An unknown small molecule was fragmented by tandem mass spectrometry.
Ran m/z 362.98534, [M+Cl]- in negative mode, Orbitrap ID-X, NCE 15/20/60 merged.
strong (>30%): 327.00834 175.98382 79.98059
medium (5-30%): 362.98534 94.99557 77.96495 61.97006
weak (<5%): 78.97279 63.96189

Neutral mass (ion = [M+Cl]-): 362.98534 - 34.9694 = 328.0159 Da.
There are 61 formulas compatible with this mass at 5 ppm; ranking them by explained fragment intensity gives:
C8H14ClN4O4PS -0.8 ppm, 100%
C10H11F3N2O3S2 -1.2 ppm, 100%
C9H14Cl2N4O3S -1.3 ppm, 100%
C12H9FN2O6S -1.8 ppm, 100%
C13H10F2N2O2S2 +2.3 ppm, 100%
Equal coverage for C10H11F3N2O3S2 and C9H14Cl2N4O3S in the MS/MS; the formula we report is C10H11F3N2O3S2 (-1.2 ppm, RDBE 5).
Major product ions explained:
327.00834 C10H10F3N2O3S2-, loss of hydrogen chloride (ClH)
175.98382 C5H6NO2S2-, loss of C5H5ClF3NO
79.98059 H2NO2S-, loss of C10H9ClF3NOS
77.96495 NO2S-, loss of C10H11ClF3NOS
61.97006 NOS-, loss of C10H11ClF3NO2S
Observed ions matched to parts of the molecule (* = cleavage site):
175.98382 *Cc1ccc(S(N)(=O)=O)s1
79.98059 *S(N)(=O)=O
77.96495 *S(N)(=O)=O
Compound: NS(=O)(=O)c1ccc(CC(=O)NC2(C(F)(F)F)CC2)s1; Formula: C10H11F3N2O3S2
